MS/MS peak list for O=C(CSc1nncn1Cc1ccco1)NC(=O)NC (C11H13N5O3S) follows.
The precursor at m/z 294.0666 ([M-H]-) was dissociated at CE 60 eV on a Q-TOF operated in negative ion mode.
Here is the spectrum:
98.9884 ... 100; 99.9966 ... 43 = C2H2N3S-; 112.9817 ... 52 = C3HN2OS-; 139.9900 ... 17; 148.0518 ... 39 = C7H6N3O-
CCS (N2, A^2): 183.2
